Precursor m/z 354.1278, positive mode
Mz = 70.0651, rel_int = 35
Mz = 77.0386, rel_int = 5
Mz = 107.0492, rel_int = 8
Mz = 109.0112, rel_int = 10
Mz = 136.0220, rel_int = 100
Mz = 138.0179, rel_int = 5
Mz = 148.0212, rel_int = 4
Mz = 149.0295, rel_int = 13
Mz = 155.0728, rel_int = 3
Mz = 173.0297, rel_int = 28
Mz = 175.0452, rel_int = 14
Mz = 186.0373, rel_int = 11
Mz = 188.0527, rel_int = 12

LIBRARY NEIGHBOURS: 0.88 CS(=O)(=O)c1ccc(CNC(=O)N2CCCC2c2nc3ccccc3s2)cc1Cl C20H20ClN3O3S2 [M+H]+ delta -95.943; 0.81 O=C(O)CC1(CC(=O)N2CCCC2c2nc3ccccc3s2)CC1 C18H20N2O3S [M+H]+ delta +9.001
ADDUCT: [M+H]+
CANDIDATE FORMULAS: C14H22F3N3S2 (-0.6 ppm), C19H19N3O2S (+2.1 ppm), C15H25ClFNO3S (-6.4 ppm), C10H18F2N7O3P (+8.1 ppm); 80 CHNOPSFCl formulas within 10 ppm
FORMULA: C19H19N3O2S
FRAGMENTS: 173.0297 C10H7NS+; 136.0220 C7H6NS+; 70.0651 C4H8N+
SMILES: O=C(NCc1cccc(O)c1)N1CCCC1c1nc2ccccc2s1
INSTRUMENT: Bruker timsTOF Pro 2
COLLISION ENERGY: 60 eV
CCS: 185.1
